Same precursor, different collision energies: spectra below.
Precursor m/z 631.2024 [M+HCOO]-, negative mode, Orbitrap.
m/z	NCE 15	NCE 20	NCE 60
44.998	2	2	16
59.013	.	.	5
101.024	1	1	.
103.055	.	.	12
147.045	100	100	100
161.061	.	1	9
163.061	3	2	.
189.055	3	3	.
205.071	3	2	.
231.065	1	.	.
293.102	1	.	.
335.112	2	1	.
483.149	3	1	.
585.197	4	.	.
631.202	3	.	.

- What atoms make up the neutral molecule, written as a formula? C30H34O12
- So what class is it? Cinnamic acid esters
- Top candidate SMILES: CC1OC(OCC2OC(OC(=O)C=Cc3ccccc3)C(O)C(O)C2O)C(OC(=O)C=Cc2ccccc2)C(O)C1O
